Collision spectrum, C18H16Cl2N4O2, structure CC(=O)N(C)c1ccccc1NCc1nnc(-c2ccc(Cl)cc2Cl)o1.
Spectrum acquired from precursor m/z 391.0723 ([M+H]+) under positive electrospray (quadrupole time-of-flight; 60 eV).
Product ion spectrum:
strong (>30%): 119.0608 [C7H7N2+] 120.0683 [C7H8N2+] 133.0764 [C8H9N2+] 135.0921 [C8H11N2+]
medium (5-30%): 91.0549 [C7H7+] 93.0576 [C6H7N+] 94.0658 [C6H8N+] 106.0655 [C7H8N+] 107.0687 108.0815 [C7H10N+] 118.0653 [C8H8N+] 131.0611 [C8H7N2+] 144.0685 [C9H8N2+] 145.0762 [C9H9N2+] 146.0841 [C9H10N2+] 147.0922 [C9H11N2+] 159.0918 [C10H11N2+] 159.9721 171.9722 172.9579
